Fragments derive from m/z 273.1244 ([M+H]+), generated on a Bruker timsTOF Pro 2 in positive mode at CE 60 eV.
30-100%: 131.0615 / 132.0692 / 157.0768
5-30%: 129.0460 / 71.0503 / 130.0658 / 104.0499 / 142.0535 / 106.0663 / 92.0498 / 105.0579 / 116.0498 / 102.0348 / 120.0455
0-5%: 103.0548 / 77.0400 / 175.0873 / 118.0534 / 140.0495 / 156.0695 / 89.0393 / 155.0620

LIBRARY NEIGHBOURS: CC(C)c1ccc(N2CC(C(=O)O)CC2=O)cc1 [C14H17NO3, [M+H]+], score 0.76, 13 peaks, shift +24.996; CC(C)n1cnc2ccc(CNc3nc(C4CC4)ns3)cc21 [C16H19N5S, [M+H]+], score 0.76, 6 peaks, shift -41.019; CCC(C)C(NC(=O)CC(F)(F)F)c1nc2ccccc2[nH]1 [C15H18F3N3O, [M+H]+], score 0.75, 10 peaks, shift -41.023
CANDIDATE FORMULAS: C15H16N2O3 (+3.8 ppm), C7H20N4O5S (+6.2 ppm), C15H16F4 (-6.2 ppm); 27 CHNOPSFCl formulas within 10 ppm
FORMULA: C15H16N2O3
PRECURSOR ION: C15H17N2O3+
SMILES: Cc1cnc(-c2ccccc2NC(=O)C2CCCO2)o1
